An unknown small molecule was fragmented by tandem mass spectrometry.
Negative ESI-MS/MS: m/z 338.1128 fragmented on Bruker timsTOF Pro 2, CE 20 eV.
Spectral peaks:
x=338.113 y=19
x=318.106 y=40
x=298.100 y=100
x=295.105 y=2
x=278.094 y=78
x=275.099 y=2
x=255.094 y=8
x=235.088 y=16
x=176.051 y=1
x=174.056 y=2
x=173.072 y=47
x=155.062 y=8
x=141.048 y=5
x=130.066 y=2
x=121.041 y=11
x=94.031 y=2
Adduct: [M-H]-
Formula: C16H16F3N3O2
Smiles: Cc1ccc2cc(C(=O)N3CC(C(N)=O)C(C(F)(F)F)C3)[nH]c2c1
